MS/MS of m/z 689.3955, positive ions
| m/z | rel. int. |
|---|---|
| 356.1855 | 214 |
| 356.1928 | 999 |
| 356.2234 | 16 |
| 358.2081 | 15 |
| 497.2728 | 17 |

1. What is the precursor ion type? [2M+Na]+
2. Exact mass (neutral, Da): 333.2028
3. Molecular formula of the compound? C16H26F3N3O
4. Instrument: Bruker timsTOF Pro 2
5. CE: 40 eV
6. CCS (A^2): 249.9
